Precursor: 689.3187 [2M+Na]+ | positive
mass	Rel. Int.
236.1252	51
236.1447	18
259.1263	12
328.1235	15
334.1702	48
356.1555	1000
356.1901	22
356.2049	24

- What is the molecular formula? C18H21F2N3O
- Elemental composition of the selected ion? C36H42F4N6NaO2+
- SMILES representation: CCc1nnc(C23CCC2CCN3Cc2c(F)ccc(C)c2F)o1
- MS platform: Bruker timsTOF Pro 2
- Collision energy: 20/40/60 eV combined
- CCS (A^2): 239.1
